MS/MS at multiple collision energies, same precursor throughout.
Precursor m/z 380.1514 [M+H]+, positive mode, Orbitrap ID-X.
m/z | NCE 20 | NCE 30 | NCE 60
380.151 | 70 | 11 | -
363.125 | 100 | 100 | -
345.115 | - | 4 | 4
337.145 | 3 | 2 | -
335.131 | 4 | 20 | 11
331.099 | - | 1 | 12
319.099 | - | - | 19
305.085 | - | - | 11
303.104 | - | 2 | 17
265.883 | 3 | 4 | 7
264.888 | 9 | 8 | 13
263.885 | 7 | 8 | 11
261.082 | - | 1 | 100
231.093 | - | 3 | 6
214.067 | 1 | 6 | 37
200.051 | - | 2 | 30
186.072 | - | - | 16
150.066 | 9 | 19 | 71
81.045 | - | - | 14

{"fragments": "363.125 C20H16FN4O2+, 335.131 C19H16FN4O+, 331.099 C19H12FN4O+, 319.099 C18H12FN4O+, 303.104 C18H12FN4+, 214.067 C13H9FNO+, 200.051 C12H7FNO+, 186.072 C12H9FN+", "formula": "C20H18FN5O2", "smiles": "COc1cccc(-c2cc(F)ccc2C2Cc3nc(N)nc(C)c3C(=O)N2)n1", "name": "NVP-HSP990"}
